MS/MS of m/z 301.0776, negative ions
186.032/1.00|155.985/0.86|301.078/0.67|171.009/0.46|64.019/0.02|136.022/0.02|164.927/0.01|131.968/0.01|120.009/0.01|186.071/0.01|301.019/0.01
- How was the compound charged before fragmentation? [M-H]-
- What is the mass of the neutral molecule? 302.0856
- Formula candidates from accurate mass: C9H18O11 (-0.1 ppm), C9H9F3N8O (-0.9 ppm), C13H19ClN2O2S (-2.3 ppm), C21H15Cl (-4.5 ppm); 27 CHNOPSFCl formulas within 5 ppm
- What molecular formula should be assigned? C13H19ClN2O2S
- Count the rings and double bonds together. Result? 5
- Give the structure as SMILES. COc1cc(NC(=S)NCC(C)C)c(OC)cc1Cl
- MS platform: Orbitrap ID-X
- Which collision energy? merged NCE 15/20/60
